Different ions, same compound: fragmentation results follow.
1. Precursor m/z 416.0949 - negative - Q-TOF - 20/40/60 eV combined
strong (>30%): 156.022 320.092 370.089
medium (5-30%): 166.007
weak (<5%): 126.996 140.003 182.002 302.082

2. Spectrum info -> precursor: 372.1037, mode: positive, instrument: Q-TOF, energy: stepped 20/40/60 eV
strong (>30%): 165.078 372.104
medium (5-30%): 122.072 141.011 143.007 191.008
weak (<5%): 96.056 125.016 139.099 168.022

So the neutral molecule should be 371.0967 from 416.0949 as [M+HCOO]-; 371.0964 from 372.1037 as [M+H]+.
Neutral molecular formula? C15H16ClF2N5O2. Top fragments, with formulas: from the [M+H]+ precursor, 191.008 C8H6ClF2O+. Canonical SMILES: c1cc(Cl)cc(CNC(=O)NC2CCc3ncnn3C2)c1OC(F)F. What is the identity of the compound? 1-{[5-chloro-2-(difluoromethoxy)phenyl]methyl}-3-{5H,6H,7H,8H-[1,2,4]triazolo[1,5-a]pyridin-6-yl}urea.
